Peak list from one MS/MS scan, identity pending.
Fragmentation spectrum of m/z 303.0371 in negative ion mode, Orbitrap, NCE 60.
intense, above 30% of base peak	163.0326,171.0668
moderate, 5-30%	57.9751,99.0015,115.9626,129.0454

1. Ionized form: [M-H]-
2. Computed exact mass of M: 304.0453
3. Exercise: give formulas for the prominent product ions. 163.0326 C8H7N2S-, 129.0454 C8H5N2-, 57.9751 CNS-
4. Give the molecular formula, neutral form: C13H12N4OS2
5. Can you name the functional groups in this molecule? amide, nitrile, thioether, pyridine, thiazole
6. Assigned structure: Cc1cc(C)c(C#N)c(SCC(=O)Nc2nccs2)n1
